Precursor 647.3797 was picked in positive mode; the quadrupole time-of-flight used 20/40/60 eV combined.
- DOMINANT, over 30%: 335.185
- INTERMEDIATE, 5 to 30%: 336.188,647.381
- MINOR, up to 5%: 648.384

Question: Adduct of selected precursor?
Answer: [2M+Na]+
Question: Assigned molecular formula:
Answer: C18H24N4O
